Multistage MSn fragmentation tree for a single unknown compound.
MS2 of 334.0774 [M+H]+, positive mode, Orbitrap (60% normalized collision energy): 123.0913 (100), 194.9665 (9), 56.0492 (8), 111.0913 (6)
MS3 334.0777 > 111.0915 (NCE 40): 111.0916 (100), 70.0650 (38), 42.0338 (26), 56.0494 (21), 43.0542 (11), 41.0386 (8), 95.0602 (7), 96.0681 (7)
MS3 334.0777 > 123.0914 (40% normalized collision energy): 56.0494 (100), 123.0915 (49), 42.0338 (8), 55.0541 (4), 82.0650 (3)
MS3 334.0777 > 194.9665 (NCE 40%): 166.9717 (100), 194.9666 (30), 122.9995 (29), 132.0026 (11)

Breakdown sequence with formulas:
C16H17ClN3OS+ -(C10H6ClNOS)-> C6H11N2+
C16H17ClN3OS+ -(C9H6ClNOS)-> C7H11N2+
C16H17ClN3OS+ -(C7H13N3)-> C9H4ClOS+
Formula: C16H16ClN3OS
Smiles: Cc1nn(C)c(C)c1CNC(=O)c1sc2ccccc2c1Cl
Name: 3-chloro-N-[(1,3,5-trimethyl-1H-pyrazol-4-yl)methyl]-1-benzothiophene-2-carboxamide
